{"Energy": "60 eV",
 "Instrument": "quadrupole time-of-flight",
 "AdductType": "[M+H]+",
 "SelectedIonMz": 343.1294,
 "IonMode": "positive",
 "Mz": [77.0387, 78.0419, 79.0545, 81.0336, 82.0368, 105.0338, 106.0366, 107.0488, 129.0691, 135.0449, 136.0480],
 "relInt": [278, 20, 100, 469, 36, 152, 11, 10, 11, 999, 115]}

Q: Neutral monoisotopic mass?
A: 342.1216
Q: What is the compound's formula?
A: C18H18N2O5
Q: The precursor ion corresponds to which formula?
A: C18H19N2O5+
Q: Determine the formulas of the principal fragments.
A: 135.0449 C8H7O2+; 105.0338 C7H5O+; 81.0336 C5H5O+; 79.0545 C6H7+; 77.0387 C6H5+
Q: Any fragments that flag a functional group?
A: 135.0449 = methylenedioxybenzyl or methoxybenzoyl; 77.0387 = phenyl
Q: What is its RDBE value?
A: 11
Q: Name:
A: N-[(1,3-dioxaindan-5-yl)methyl]-1-[(furan-2-yl)methyl]-5-oxopyrrolidine-3-carboxamide
Q: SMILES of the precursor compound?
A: O=C(NCc1ccc2c(c1)OCO2)C1CC(=O)N(Cc2ccco2)C1
